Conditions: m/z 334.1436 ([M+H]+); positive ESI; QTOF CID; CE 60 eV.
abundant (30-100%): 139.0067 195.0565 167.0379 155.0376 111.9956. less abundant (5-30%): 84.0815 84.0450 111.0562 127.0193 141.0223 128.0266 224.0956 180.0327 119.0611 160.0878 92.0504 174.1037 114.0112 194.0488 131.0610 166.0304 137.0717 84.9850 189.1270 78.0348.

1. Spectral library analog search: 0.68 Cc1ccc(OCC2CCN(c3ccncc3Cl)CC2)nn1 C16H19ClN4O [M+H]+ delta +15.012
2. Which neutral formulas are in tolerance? C16H20ClN5O (+2.1 ppm), C11H25F2N3O2S2 (+2.1 ppm), C15H20N5O2P (+2.6 ppm), C16H22F3NOS (-3.3 ppm), C16H28ClNS2 (+3.5 ppm); 53 CHNOPSFCl formulas within 10 ppm
3. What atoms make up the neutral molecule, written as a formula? C16H20ClN5O
4. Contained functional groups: tertiary amine; pyridine; piperazine; pyrimidine; aryl chloride
5. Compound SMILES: Cc1cc(O)nc(C(C)N2CCN(c3ccncc3Cl)CC2)n1
